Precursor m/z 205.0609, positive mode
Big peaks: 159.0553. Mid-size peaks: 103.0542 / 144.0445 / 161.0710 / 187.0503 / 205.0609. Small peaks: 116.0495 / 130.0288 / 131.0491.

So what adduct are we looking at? [M+H]+
Formula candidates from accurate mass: C10H8N2O3 (+0.6 ppm), C7H12ClF3O (+3.7 ppm), C5H11F3N2OS (-3.9 ppm), C6H12F3O2P (+4.5 ppm), C7H9FN2O4 (-5.0 ppm); 7 CHNOPSFCl formulas within 5 ppm
Candidate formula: C10H8N2O3
What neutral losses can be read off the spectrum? H2O (water) to 187.0503; CO2 (carbon dioxide) to 161.0710; CH2O2 (formic acid (or H2O + CO)) to 159.0553
Compound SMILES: O=C(O)Cc1n[nH]c(=O)c2ccccc12
Instrument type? Orbitrap ID-X
Which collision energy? NCE 30%
